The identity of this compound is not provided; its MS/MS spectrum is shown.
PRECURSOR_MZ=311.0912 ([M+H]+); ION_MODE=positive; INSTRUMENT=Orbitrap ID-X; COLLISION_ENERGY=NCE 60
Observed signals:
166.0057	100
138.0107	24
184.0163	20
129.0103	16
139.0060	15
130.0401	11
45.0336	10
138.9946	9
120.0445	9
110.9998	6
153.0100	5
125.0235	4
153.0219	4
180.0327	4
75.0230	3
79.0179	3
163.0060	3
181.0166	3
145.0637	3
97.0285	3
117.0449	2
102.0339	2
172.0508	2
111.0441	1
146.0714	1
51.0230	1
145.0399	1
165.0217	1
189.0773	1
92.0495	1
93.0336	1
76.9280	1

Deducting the [M+H]+ adduct from the precursor gives 311.0912 - 1.0073 = 310.0839 Da.
formula_candidates=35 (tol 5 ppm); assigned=C13H15ClN4O3; error=+2.1 ppm; rdbe=8
Main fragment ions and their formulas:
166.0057 C8H5ClNO+, loss of C5H11N3O2
153.0219 C7H6ClN2+, loss of C6H10N2O3
153.0100 C8H6ClO+, loss of C5H10N4O2
139.0060 C6H4ClN2+, loss of C7H12N2O3
138.9946 C7H4ClO+, loss of C6H12N4O2
138.0107 C7H5ClN+, loss of C6H11N3O3
120.0445 C7H6NO+, loss of C6H10ClN3O2
110.9998 C6H4Cl+, loss of C7H12N4O3
45.0336 C2H5O+, loss of C11H11ClN4O2
Bond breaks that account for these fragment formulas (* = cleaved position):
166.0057 *CNc1ccc(Cl)cc1C(*)=O
138.9946 *C(=O)c1cc(Cl)ccc1*
138.0107 *CNc1ccc(Cl)cc1*
120.0445 *c1ccc(*)c(C(N)=O)c1
Record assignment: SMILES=COCCc1nc(CNc2ccc(Cl)cc2C(N)=O)no1; formula=C13H15ClN4O3
